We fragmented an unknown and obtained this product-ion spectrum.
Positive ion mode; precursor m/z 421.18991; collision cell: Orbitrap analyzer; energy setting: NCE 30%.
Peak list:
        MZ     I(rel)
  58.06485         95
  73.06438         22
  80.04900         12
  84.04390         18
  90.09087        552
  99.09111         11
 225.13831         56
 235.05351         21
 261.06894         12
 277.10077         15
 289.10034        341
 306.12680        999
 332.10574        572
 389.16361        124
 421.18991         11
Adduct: [M+H]+
Neutral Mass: 420.1831
Precursor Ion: C20H29N4O4S+
Formula: C20H28N4O4S
Rdbe: 9
Smiles: C1CN(C2=NS(=O)(=O)C(c3ccccc3)=C2C)CCC1NC(=O)NCCCOC
Name: 1-(3-METHOXYPROPYL)-3-[1-(4-METHYL-1,1-DIOXIDO-5-PHENYL-3-ISOTHIAZOLYL)-4-PIPERIDINYL]UREA
